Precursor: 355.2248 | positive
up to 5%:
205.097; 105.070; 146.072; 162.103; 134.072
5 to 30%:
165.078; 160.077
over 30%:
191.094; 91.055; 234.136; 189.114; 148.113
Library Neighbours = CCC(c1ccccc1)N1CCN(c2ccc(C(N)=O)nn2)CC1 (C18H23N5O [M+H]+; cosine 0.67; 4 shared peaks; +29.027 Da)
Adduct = [M+H]+
Neutral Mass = 354.2168
Candidate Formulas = C19H26N6O (+2.0 ppm), C15H31FN2O6 (+2.6 ppm), C19H34N2S2 (+3.3 ppm); 34 CHNOPSFCl formulas within 10 ppm
Formula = C19H26N6O
Fragments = 234.136 C11H16N5O+; 205.097 C9H11N5O+; 191.094 C9H11N4O+; 189.114 C10H13N4+; 165.078 C7H9N4O+; 148.113 C10H14N+; 105.070 C8H9+; 91.055 C7H7+
Groups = amide; tertiary amine; benzene ring; piperazine
Smiles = O=C(N)c1cncc(N2CCN(CCN(C)Cc3ccccc3)CC2)n1
Name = 6-(4-{2-[benzyl(methyl)amino]ethyl}piperazin-1-yl)pyrazine-2-carboxamide
Instrument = Bruker timsTOF Pro 2
Collision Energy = 40 eV
Ccs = 178.0
